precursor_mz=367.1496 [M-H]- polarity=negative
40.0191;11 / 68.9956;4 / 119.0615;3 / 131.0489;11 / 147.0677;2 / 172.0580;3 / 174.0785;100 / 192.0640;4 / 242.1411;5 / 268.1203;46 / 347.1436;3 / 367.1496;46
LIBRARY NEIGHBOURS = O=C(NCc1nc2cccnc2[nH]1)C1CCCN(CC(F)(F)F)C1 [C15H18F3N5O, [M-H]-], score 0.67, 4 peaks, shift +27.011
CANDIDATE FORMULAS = C16H19F3N6O (-1.0 ppm), C20H29ClO2S (-2.2 ppm), C21H24N2O2S (+2.8 ppm); 39 CHNOPSFCl formulas within 5 ppm
FORMULA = C16H19F3N6O
RDBE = 9
SMILES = C(=O)(NCC(F)(F)F)C1CCN(c2ccc(-c3ccnn3C)nn2)CC1
INSTRUMENT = Orbitrap ID-X, MSn scans merged into one pseudo-MS2
COLLISION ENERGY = stepped or merged NCE 20/30/40/60
